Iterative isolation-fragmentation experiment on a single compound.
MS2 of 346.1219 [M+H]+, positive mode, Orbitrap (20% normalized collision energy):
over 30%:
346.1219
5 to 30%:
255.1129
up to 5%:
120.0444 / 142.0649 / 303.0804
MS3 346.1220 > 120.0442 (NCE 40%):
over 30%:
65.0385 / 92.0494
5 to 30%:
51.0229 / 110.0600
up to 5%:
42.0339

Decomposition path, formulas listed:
C17H20N3O3S+ -(C10H14N2O2S)-> C7H6NO+
Question: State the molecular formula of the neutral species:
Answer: C17H19N3O3S
Question: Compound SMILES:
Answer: Cc1ccc(C(=O)N2CCc3ccc(S(=O)(=O)N(C)C)cc32)cn1
